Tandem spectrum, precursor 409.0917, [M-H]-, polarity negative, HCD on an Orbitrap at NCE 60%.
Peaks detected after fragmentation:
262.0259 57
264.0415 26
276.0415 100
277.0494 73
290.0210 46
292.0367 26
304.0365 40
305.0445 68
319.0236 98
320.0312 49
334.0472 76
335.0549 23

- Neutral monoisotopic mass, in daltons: 410.1002
- Major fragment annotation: 335.0549 C19H11O6-, 334.0472 C19H10O6-
- m/z 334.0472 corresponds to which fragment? C19H10O6-
- List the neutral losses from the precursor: C3H6O2 (C3H6O2 (methyl acetate or propionic acid)) to 335.0549
- Predicted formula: C22H18O8
- Biosynthetic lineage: Shikimates and Phenylpropanoids / Lignans / Arylnaphthalene and aryltetralin lignans
- Resolved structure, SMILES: COc1cc(-c2c3c(c(O)c4cc5c(cc24)OCO5)COC3=O)cc(OC)c1OC
- Name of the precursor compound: Dehydropodophyllotoxin
- Source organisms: Hernandia ovigera, Hernandia guianensis, Condea verticillata, Sinopodophyllum hexandrum and others
